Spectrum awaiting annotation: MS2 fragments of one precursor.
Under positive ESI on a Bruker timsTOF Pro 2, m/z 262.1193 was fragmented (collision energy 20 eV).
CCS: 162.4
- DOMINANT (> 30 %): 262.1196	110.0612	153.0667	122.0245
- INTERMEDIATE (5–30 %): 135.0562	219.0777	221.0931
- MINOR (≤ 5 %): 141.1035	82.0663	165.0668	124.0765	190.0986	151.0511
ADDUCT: [M+H]+
FORMULA: C13H15N3O3
SMILES: C(c1c(C)noc1C)N(C)C(=O)c1ccc(O)nc1
